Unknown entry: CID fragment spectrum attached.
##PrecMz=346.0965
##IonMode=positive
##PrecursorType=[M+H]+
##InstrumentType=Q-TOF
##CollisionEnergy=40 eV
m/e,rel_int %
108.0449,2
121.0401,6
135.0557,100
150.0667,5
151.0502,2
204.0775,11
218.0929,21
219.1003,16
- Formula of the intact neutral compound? C17H16ClN3O3
- Give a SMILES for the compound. COc1cnccc1-c1noc(C(C)(C)Oc2ccc(Cl)cc2)n1
